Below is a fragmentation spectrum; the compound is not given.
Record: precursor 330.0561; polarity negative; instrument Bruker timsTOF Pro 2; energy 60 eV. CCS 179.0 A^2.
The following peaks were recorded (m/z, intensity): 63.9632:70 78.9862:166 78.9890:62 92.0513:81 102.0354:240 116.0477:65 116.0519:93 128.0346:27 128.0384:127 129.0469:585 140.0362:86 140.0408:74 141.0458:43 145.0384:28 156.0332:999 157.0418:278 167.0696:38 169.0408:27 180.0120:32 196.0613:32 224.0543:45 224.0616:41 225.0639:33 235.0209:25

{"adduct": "[M-H]-", "neutral_mass": "331.0627", "precursor_ion": "C15H12N3O4S-", "fragments": "141.0458 C9H5N2-; 78.9862 CH3O2S-; 63.9632 O2S-", "formula": "C15H13N3O4S", "rdbe": "11", "groups": "amide; benzene ring; furan; pyrazole", "smiles": "CS(=O)(=O)c1ccccc1-n1cc(NC(=O)c2ccco2)cn1"}
